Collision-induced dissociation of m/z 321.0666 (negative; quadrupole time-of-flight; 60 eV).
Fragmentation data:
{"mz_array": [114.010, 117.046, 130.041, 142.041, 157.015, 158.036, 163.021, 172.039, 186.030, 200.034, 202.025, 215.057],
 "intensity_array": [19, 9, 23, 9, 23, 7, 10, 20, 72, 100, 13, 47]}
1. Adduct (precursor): [M-H]-
2. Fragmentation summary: 202.025 C9H4N3O3-; 186.030 C9H4N3O2-; 158.036 C8H4N3O-; 142.041 C8H4N3-; 130.041 C7H4N3-
3. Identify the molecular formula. C13H14N4O4S
4. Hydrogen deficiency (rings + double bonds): 9
5. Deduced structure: CNC(=O)CSc1nc2nc(C)cc(C(=O)OC)c2c(=O)[nH]1
